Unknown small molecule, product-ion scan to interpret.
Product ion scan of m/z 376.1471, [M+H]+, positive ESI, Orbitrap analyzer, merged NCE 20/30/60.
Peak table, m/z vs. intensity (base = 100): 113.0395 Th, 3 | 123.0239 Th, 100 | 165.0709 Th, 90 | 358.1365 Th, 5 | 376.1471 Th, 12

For [M+H]+ the neutral molecule weighs 376.1471 - 1.0073 = 375.1398.
Elemental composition C21H23ClFNO2 (-0.8 ppm, RDBE 10), picked from 48 formulas within 5 ppm.
Reading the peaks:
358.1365 C21H22ClFNO+, loss of water (H2O)
165.0709 C10H10FO+, loss of C11H14ClNO
123.0239 C7H4FO+, loss of C14H20ClNO
Assigned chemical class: Carbonyl compounds
The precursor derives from haloperidol (C21H23ClFNO2), SMILES O=C(CCCN1CCC(O)(c2ccc(Cl)cc2)CC1)c1ccc(F)cc1.
